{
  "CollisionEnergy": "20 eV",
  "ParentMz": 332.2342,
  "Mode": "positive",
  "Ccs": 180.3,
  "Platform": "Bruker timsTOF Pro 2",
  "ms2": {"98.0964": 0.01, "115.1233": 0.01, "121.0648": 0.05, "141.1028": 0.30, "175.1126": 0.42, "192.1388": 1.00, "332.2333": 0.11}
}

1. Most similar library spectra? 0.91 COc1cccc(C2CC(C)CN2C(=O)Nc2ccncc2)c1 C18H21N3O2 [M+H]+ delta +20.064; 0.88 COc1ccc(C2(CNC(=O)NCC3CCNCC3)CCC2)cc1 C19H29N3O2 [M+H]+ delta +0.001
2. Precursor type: [M+H]+
3. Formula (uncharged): C19H29N3O2
4. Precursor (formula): C19H30N3O2+
5. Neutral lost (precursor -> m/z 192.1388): C7H12N2O
6. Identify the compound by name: 3-{[1-(2-methoxyphenyl)cyclobutyl]methyl}-1-[(piperidin-4-yl)methyl]urea
7. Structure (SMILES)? COc1ccccc1C1(CNC(=O)NCC2CCNCC2)CCC1
